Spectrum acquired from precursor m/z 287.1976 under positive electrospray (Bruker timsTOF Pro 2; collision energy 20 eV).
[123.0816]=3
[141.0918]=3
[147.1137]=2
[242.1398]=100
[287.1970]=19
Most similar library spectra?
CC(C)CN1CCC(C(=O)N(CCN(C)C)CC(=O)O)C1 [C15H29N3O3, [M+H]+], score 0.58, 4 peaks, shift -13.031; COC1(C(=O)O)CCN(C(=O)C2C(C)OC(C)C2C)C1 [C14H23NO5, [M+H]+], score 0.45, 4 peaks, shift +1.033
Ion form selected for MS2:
[M+H]+
Possible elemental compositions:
C15H22N6 (-0.9 ppm), C14H26N2O4 (+3.7 ppm), C14H27ClN4 (-7.3 ppm), C15H27FN2S (+8.5 ppm); 8 CHNOPSFCl formulas within 10 ppm
State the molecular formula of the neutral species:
C14H26N2O4
Top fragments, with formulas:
242.1398 C12H20NO4+
Degrees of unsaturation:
3
Annotation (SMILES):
CC1CCC(CCC(=O)N(CCN(C)C)CC(=O)O)O1
Best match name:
2-{N-[2-(dimethylamino)ethyl]-3-(5-methyloxolan-2-yl)propanamido}acetic acid
